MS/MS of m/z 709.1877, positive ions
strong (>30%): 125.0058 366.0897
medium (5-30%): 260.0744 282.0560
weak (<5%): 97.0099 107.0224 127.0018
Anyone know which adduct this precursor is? [2M+Na]+. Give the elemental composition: C17H17N3O3S. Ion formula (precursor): C34H34N6NaO6S2+. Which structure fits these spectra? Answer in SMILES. COc1ccccc1C(NC(=O)c1sccc1C)c1noc(C)n1. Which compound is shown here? N-[(2-methoxyphenyl)(5-methyl-1,2,4-oxadiazol-3-yl)methyl]-3-methylthiophene-2-carboxamide. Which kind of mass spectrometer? Bruker timsTOF Pro 2. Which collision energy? 60 eV. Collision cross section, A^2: 262.4.
